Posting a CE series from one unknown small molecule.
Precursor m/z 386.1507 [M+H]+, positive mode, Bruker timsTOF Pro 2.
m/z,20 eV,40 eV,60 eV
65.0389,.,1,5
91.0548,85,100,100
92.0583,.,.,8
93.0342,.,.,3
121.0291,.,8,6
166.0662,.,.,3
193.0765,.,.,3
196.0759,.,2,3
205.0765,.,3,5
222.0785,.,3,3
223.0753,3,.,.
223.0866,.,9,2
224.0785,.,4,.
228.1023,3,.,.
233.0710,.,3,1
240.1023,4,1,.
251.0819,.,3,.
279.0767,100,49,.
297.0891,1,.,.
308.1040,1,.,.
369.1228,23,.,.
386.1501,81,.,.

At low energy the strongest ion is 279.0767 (C16H11N2O3+), but at high energy 91.0548 (C7H7+) outgrows it.
Assign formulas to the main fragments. 369.1228 C23H17N2O3+; 279.0767 C16H11N2O3+; 91.0548 C7H7+
Assigned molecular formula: C23H19N3O3
Translate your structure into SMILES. N#Cc1ccccc1NC(=O)COc1cccc(C(=O)NCc2ccccc2)c1
